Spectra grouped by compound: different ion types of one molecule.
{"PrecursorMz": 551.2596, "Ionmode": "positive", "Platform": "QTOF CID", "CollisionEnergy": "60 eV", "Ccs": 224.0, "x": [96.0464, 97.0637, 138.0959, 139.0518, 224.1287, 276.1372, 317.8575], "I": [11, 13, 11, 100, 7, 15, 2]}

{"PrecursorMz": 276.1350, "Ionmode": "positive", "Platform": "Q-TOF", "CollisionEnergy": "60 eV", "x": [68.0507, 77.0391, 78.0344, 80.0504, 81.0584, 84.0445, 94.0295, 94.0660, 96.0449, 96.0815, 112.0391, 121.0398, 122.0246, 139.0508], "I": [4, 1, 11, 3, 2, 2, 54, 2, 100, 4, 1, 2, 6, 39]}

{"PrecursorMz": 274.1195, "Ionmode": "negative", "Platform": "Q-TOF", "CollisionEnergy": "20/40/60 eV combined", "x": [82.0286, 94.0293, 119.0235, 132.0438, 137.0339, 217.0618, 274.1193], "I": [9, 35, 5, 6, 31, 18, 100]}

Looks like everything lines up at 275.1262 from 551.2596 as [2M+H]+; 275.1277 from 276.1350 as [M+H]+; 275.1268 from 274.1195 as [M-H]- neutral.
{"formula": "C14H17N3O3", "fragments": "from the [2M+H]+ precursor, 139.0518 C6H7N2O2+", "smiles": "Cc1noc(C)c1C(C)(C)NC(=O)c1cncc(O)c1", "name": "N-[2-(3,5-dimethyl-1,2-oxazol-4-yl)propan-2-yl]-5-hydroxypyridine-3-carboxamide"}
